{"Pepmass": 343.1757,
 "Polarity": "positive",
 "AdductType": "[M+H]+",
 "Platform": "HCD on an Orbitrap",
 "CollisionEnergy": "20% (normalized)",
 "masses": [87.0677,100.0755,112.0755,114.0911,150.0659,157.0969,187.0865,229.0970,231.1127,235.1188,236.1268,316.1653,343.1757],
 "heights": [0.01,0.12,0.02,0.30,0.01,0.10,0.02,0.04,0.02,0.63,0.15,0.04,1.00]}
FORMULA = C18H22N4O3
GROUPS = tertiary amine, aniline nitrogen, nitrile, benzene ring, morpholine
SMILES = c1(COc2ccccc2C)nc(C#N)c(NCCN2CCOCC2)o1
